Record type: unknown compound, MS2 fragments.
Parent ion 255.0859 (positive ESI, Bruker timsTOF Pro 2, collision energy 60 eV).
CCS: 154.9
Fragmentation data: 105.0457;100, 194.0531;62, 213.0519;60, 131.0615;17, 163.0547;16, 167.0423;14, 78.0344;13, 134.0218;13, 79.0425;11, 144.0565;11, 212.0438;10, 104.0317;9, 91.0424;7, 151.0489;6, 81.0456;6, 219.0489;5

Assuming [M+H]+, what neutral mass results? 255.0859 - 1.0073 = 254.0786 Da.
Candidates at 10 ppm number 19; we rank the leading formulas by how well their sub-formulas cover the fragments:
C11H9F3N4 +2.7 ppm, 98%
C9H6N10 +3.7 ppm, 71%
C8H11ClN8 -3.5 ppm, 68%
C11H9F3N4 was retained as the molecular formula: +2.7 ppm, RDBE 8, best fragment agreement.
With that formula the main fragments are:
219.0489 C10H5F2N4+, loss of CH5F
78.0344 C5H4N+, loss of C6H6F3N3
Annotated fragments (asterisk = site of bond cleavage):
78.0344 *c1ccncc1
Output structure CNc1cc(C(F)(F)F)nc(-c2ccncc2)n1, formula C11H9F3N4.
